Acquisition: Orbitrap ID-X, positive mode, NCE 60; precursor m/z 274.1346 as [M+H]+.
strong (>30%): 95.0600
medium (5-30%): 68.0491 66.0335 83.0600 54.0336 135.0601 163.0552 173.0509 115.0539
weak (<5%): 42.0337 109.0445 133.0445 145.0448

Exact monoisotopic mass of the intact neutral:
273.1277
Which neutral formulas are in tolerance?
C7H20FN5O3S (+0.9 ppm), C15H16FN3O (-1.5 ppm), C7H18ClF2N7 (-2.6 ppm), C10H16F5N3 (+3.2 ppm), C17H20ClN (-4.0 ppm); 7 CHNOPSFCl formulas within 5 ppm
Predicted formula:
C15H16FN3O
What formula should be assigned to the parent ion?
C15H17FN3O+
Structurally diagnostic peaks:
109.0445 = fluorobenzyl
Groups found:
amide; benzene ring; pyrazole; aryl fluoride
Which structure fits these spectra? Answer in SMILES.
C(=O)(NCc1cn[nH]c1C)C1CC1c1ccc(F)cc1
